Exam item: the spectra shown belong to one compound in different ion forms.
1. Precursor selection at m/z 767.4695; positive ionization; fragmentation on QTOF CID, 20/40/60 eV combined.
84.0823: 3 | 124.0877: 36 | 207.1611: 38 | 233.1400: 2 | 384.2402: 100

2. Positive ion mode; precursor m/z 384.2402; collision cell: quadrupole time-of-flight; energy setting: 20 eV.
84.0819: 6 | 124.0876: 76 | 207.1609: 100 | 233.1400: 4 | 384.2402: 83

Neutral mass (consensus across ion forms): 383.2311 from 767.4695 as [2M+H]+, 383.2329 from 384.2402 as [M+H]+
Q: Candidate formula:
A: C21H29N5O2
Q: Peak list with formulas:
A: from the [2M+H]+ precursor, 384.2402 C21H30N5O2+, 207.1611 C11H19N4+, 124.0877 C6H10N3+, 84.0823 C5H10N+
Q: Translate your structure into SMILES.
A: CCOc1ccccc1CNC(=O)N1CCCCC1c1nnc2n1CCCC2
Q: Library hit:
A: N-[(2-ethoxyphenyl)methyl]-2-{5H,6H,7H,8H-[1,2,4]triazolo[4,3-a]pyridin-3-yl}piperidine-1-carboxamide
